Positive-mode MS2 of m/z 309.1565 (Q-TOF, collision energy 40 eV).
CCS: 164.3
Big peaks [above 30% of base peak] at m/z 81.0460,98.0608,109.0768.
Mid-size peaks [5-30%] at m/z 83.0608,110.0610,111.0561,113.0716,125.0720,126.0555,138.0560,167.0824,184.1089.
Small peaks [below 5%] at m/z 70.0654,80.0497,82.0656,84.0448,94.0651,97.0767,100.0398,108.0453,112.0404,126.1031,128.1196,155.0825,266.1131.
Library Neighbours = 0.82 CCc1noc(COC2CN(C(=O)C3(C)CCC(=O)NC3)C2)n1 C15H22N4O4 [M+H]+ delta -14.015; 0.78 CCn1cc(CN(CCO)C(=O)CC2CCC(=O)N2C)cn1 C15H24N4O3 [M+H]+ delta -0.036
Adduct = [M+H]+
Neutral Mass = 308.1485
Formula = C14H20N4O4
Precursor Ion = C14H21N4O4+
Fragments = 126.0555 C6H8NO2+, 111.0561 C5H7N2O+, 109.0768 C6H9N2+, 98.0608 C5H8NO+, 81.0460 C4H5N2+
Groups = amide, lactam
Smiles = CCc1noc(COC2CN(C(=O)C3CC(=O)N(C)C3)C2)n1
